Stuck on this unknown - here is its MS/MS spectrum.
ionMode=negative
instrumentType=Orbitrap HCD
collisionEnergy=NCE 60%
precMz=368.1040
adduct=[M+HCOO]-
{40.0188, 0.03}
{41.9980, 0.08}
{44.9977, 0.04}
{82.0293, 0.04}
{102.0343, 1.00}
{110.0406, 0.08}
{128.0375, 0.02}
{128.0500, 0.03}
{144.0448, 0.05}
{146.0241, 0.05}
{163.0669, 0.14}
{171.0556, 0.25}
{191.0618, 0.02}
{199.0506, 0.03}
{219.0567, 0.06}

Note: [M+HCOO]- assumed; M = 368.1040 - 44.9982 = 323.1058 Da.
Searched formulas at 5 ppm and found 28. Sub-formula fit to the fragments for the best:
C11H11F2N9O +1.0 ppm, 100%
C18H14FN3O2 -3.7 ppm, 100%
C16H13F4N3 +3.8 ppm, 100%
C14H10FN9 +4.6 ppm, 100%
Candidates C18H14FN3O2 and C16H13F4N3 explain the spectrum equally; C18H14FN3O2 is correct (-3.7 ppm, RDBE 13).
Fragments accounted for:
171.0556 C10H7N2O-, loss of C9H8FNO3
163.0669 C9H8FN2-, loss of C10H7NO4
144.0448 C9H6NO-, loss of C10H9FN2O3
110.0406 C6H5FN-, loss of C13H10N2O4
102.0343 C7H4N-, loss of C12H11FN2O4
82.0293 C4H4NO-, loss of C15H11FN2O3
41.9980 CNO-, loss of C18H15FN2O3; cyanate
Fragment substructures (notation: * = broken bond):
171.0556 *CC(*)NC(=O)c1ccc(C#N)cc1
110.0406 *N(*)c1ccc(F)cc1
102.0343 *c1ccc(C#N)cc1
82.0293 *C1CCN(*)C1=O
Our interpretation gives 4-cyano-N-[1-(4-fluorophenyl)-2-oxopyrrolidin-3-yl]benzamide (C18H14FN3O2): N#Cc1ccc(C(=O)NC2CCN(c3ccc(F)cc3)C2=O)cc1
